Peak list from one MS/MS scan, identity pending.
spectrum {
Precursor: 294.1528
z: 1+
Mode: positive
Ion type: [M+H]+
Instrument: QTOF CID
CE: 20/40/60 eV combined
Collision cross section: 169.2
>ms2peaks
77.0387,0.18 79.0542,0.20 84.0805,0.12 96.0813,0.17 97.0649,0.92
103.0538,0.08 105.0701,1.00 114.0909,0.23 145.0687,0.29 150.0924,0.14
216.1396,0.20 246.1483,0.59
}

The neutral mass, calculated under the [M+H]+ assumption, is 294.1528 - 1.0073 = 293.1455 Da.
Of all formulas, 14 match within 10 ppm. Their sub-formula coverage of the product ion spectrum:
C14H17F2N5 +1.1 ppm, 82%
C16H23NO2S +2.0 ppm, 100%
C11H18F3N5O -2.8 ppm, 84%
C9H20FN7OS +7.2 ppm, 98%
C16H20FNO3 +9.6 ppm, 93%
Parsimony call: C16H23NO2S (+2.0 ppm, RDBE 6) beats C9H20FN7OS, which covers the fragments equally but needs more heteroatom kinds.
Taking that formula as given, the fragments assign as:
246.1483 C15H20NO2+, loss of methanethiol (CH4S)
145.0687 C7H13OS+, loss of C9H11NO
114.0909 C6H12NO+, loss of C10H12OS
105.0701 C8H9+, loss of C8H15NO2S
97.0649 C6H9O+, loss of C10H15NOS
Substructure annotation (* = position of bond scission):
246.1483 *C1(CNC(=O)Cc2cccc(C)c2)CCOCC1
145.0687 *CC1(SC)CCOCC1
114.0909 *NCC1(*)CCOCC1
105.0701 *Cc1cccc(C)c1
Annotation: C1(CNC(=O)Cc2cccc(C)c2)(SC)CCOCC1, C16H23NO2S
